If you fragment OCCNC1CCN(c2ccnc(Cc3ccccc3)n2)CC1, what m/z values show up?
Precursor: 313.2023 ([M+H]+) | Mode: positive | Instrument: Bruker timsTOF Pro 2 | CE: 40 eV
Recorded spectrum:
91.0546, 29; 114.0917, 66; 171.0923, 362; 186.1032, 49; 198.1031, 999; 224.1189, 79; 252.1505, 271; 313.2036, 363
